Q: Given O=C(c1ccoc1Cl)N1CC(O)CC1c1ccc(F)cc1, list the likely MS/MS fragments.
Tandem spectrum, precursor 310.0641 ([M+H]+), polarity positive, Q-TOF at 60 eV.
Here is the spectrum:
"MZ","Relative"
"72.985","0.30"
"86.964","0.46"
"92.998","0.02"
"100.979","0.11"
"127.054","0.02"
"128.974","1.00"
"146.053","0.03"
CCS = 163.1
